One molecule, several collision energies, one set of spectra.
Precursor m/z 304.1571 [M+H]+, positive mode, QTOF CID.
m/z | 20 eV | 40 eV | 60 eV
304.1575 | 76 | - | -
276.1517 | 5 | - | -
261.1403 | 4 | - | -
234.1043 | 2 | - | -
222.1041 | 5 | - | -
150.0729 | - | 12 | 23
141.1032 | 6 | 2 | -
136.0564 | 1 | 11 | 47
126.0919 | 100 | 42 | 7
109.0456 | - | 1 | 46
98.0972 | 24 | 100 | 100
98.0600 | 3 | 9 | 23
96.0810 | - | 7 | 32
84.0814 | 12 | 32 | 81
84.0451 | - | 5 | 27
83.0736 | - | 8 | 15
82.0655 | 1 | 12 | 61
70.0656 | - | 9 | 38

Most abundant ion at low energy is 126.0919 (C7H12NO+); at high energy it is 98.0972 (C6H12N+).
{"fragments": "126.0919 C7H12NO+, 109.0456 C7H6F+, 98.0972 C6H12N+, 98.0600 C5H8NO+, 96.0810 C6H10N+, 84.0814 C5H10N+, 84.0451 C4H6NO+, 83.0736 C5H9N+", "formula": "C15H18FN5O", "smiles": "Cc1cc(-c2nnn(CC(=O)N(C)CC3CC3)n2)ccc1F", "name": "N-(cyclopropylmethyl)-2-[5-(4-fluoro-3-methylphenyl)-2H-1,2,3,4-tetrazol-2-yl]-N-methylacetamide"}
